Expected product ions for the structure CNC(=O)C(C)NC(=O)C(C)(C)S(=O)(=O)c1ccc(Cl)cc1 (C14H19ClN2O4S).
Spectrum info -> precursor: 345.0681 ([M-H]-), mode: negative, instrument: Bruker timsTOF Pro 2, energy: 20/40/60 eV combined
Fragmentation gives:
# big peaks
174.9629 [C6H4ClO2S-], 127.0510 [C5H7N2O2-], 217.0099 [C9H10ClO2S-], 211.0644, 111.0009 [C6H4Cl-], 140.0269, 140.0716 [C7H10NO2-]
# mid-size peaks
63.9634 [O2S-], 126.0112, 107.0174 [C3H7O2S-]
# small peaks
112.0273 [C4H4N2O2-], 126.9953
Ion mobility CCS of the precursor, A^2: 173.8
